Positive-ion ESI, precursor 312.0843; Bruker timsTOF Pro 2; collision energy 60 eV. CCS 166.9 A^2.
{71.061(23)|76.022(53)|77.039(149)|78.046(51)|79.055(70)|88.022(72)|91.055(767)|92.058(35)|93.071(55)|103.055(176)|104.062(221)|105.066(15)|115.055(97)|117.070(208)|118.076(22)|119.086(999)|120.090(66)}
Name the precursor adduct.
[M+H]+
Which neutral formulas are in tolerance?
C8H18ClF3N3O2P (-2.3 ppm), C13H17N3O2S2 (+2.6 ppm), C8H9F4N7O2 (+5.3 ppm), C12H13N3O7 (+5.4 ppm), C8H17F4N3OS2 (+6.8 ppm); 59 CHNOPSFCl formulas within 10 ppm
Formula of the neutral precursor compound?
C13H17N3O2S2
RDB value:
7
List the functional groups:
sulfone; benzene ring
2D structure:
Cc1ccc(C)c(CS(=O)(=O)c2nnc(N(C)C)s2)c1
Chemical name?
5-[(2,5-dimethylphenyl)methanesulfonyl]-N,N-dimethyl-1,3,4-thiadiazol-2-amine
